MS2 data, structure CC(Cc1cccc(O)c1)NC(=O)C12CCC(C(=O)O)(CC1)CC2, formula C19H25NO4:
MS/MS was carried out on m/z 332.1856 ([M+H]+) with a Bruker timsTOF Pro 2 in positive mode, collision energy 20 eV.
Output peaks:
DOMINANT, over 30%:
332.1861 / 153.0920
INTERMEDIATE, 5 to 30%:
198.1134 / 181.0866 / 135.0815 / 107.0865
MINOR, up to 5%:
107.0502
Ion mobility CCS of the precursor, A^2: 179.8
